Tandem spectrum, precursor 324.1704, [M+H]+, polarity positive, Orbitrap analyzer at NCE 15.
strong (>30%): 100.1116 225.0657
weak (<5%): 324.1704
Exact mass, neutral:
323.1634
MolecularFormula:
C19H21N3O2
Assigned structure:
CC1CCN(C(=O)c2ccccc2NC(=O)c2cccnc2)CC1
Library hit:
N-{2-[(4-methyl-1-piperidinyl)carbonyl]phenyl}nicotinamide
